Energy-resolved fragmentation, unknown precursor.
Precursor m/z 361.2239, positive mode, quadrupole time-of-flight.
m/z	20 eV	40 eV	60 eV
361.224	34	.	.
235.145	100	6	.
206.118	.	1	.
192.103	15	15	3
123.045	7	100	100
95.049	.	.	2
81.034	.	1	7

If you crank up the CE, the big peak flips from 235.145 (C13H19N2O2+) to 123.045 (C7H7O2+).
Which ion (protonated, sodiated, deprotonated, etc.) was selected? [M+H]+. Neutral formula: C19H28N4O3. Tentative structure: Cc1cc(C(=O)NC2CCN(Cc3nc(C(C)(C)C)no3)CC2)c(C)o1.
